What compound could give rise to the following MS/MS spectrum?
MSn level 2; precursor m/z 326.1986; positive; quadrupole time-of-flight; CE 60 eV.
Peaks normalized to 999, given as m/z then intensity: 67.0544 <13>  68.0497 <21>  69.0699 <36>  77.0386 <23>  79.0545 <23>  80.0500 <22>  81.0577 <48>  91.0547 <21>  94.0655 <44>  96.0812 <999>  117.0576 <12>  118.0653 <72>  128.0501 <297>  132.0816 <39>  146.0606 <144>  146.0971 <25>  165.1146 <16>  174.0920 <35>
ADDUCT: [M+H]+
FORMULA: C18H23N5O
SMILES: O=C(CCN1CCCC1Cn1cncn1)N1CCc2ccccc21
